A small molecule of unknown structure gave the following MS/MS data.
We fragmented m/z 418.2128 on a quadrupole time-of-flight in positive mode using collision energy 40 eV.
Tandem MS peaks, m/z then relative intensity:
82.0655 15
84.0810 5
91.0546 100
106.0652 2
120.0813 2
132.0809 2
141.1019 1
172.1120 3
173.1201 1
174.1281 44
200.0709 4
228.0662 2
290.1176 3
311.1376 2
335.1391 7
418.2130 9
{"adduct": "[M+H]+", "formula": "C25H27N3O3", "groups": "amide; tertiary amine; benzene ring; pyridine; piperidine", "smiles": "O=C(COc1ccc(Oc2ccccn2)cc1)NC1CCN(Cc2ccccc2)CC1"}
